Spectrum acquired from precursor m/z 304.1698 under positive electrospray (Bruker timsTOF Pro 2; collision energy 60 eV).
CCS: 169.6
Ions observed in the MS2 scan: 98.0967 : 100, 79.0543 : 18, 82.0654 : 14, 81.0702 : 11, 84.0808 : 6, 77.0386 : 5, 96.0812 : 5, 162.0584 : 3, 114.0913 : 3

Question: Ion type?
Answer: [M+H]+
Question: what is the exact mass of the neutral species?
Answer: 303.1617
Question: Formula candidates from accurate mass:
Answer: C13H25N3O3S (+2.8 ppm), C9H24F2N5O2P (-3.4 ppm), C10H23F2N3O5 (+6.4 ppm), C8H23F2N7OS (-9.1 ppm); 19 CHNOPSFCl formulas within 10 ppm
Question: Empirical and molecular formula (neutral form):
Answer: C13H25N3O3S
Question: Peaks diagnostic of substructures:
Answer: 84.0808 = tetrahydropyridinium (piperidine type)
Question: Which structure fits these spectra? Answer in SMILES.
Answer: CC1CCC(NC(=O)N2CCC(CS(N)(=O)=O)CC2)C1
